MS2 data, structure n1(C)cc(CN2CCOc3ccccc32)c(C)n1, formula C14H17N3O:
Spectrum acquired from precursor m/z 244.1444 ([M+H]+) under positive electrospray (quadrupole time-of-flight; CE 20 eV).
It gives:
244.1450:999[C14H18N3O+] 109.0765:953[C6H9N2+] 110.0839:214[C6H10N2+] 148.0765:128[C9H10NO+] 111.0917:36[C6H11N2+] 82.0656:22
Ion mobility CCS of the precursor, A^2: 158.4
